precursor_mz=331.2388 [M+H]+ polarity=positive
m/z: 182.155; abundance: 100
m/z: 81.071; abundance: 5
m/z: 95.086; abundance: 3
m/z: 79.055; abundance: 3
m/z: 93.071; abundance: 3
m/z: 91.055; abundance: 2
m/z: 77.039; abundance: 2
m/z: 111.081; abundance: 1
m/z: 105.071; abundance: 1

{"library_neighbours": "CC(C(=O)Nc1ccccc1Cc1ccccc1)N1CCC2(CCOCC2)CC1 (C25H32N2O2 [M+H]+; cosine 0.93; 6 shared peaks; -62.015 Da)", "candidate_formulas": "C20H30N2O2 (+2.4 ppm), C18H35O3P (-2.6 ppm), C17H34N2O2S (-7.8 ppm); 14 CHNOPSFCl formulas within 10 ppm", "formula": "C20H30N2O2", "fragments": "182.155 C11H20NO+, 81.071 C6H9+", "smiles": "CCc1ccc(NC(=O)C(C)N2CCC3(CCOCC3)CC2)cc1", "instrument": "Bruker timsTOF Pro 2", "collision_energy": "60 eV", "ccs": "192.5"}
